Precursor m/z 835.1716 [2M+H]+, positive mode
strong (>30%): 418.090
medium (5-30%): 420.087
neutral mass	417.0817
formula	C19H19N3O4S2
instrument	Bruker timsTOF Pro 2
collision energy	20 eV
ccs	284.3
